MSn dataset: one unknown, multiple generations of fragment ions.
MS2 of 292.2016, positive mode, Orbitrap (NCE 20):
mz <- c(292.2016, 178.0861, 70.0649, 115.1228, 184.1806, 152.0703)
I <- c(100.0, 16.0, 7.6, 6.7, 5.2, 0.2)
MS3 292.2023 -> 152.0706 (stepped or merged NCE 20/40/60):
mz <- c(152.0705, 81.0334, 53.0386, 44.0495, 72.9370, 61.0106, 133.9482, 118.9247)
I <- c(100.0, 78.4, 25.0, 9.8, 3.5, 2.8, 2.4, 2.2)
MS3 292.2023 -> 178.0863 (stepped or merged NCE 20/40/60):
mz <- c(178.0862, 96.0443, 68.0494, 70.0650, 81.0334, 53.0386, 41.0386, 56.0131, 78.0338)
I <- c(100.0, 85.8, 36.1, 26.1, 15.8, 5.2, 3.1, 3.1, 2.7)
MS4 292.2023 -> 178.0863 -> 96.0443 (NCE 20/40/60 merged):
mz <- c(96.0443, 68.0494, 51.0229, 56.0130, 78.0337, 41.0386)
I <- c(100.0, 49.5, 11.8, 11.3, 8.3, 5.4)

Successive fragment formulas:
C16H26N3O2+ -(C8H16N2)-> C8H10NO2+
C16H26N3O2+ -(C6H14N2)-> C10H12NO2+ -(C5H6O)-> C5H6NO+
Adduct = [M+H]+
Formula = C16H25N3O2
Smiles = CCN1CCN(C2CCN(C(=O)Cc3ccco3)C2)CC1
